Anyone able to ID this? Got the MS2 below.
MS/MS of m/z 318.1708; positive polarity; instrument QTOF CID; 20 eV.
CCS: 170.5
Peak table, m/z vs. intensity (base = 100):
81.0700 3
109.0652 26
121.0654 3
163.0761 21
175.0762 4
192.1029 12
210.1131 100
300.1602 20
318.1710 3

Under [M+H]+, neutral M equals 318.1708 - 1.0073 = 317.1635 Da.
Neutral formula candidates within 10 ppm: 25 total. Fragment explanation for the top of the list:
C11H23N7O2S +0.4 ppm, 98%
C18H23NO4 +2.6 ppm, 100%
C12H24N5O3P +5.8 ppm, 98%
C11H20FN7O3 +7.4 ppm, 98%
In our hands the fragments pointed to C18H23NO4: +2.6 ppm, RDBE 8.
With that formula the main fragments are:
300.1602 C18H22NO3+, loss of water (H2O)
210.1131 C11H16NO3+, loss of C7H8O
192.1029 C11H14NO2+, loss of C7H10O2
175.0762 C11H11O2+, loss of C7H13NO2
163.0761 C10H11O2+, loss of C8H13NO2
121.0654 C8H9O+, loss of C10H15NO3
109.0652 C7H9O+, loss of C11H15NO3
Identity: 3-({bicyclo[3.1.0]hexan-6-yl}formamido)-2-[(2-methoxyphenyl)methyl]propanoic acid, C18H23NO4, structure COc1ccccc1CC(CNC(=O)C1C2CCCC21)C(=O)O.
